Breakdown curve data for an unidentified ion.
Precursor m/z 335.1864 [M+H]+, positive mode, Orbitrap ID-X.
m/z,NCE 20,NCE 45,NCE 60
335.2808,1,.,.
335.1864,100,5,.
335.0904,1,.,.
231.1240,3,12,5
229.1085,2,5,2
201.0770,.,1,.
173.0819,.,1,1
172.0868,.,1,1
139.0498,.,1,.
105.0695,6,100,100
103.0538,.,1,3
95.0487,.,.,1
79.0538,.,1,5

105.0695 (C8H9+) becomes the base peak at high energy, while 335.1864 (C20H23N4O+) holds that role at low energy.
{"formula": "C20H22N4O", "name": "N-[(4-METHYLPHENYL)METHYL]-4-(MORPHOLIN-4-YL)PHTHALAZIN-1-AMINE", "smiles": "Cc1ccc(CNc2nnc(N3CCOCC3)c3ccccc23)cc1"}
